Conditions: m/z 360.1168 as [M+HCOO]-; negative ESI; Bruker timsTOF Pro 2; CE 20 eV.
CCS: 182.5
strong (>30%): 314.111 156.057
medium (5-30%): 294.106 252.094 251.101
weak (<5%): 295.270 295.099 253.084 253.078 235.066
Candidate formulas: C17H15F2N3O (+0.9 ppm), C7H13F4N9O (+2.2 ppm), C9H14FN9O3 (-5.6 ppm), C17H18FN3S (-6.2 ppm); 44 CHNOPSFCl formulas within 10 ppm. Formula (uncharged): C17H15F2N3O. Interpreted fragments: 314.111 C17H14F2N3O-, 252.094 C15H11FN3-, 156.057 C9H6N3-. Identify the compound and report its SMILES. c1(C)c(C(=O)NC(C)c2ccc(F)cc2F)ccc2cncn12.
